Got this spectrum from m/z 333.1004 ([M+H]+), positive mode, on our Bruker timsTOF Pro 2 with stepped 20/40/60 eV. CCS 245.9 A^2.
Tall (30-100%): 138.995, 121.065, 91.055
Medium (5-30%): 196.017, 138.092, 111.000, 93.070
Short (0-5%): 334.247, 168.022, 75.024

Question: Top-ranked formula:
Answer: C17H17ClN2O3
Question: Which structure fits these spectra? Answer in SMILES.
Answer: COc1ccccc1CNC(=O)CNC(=O)c1ccccc1Cl
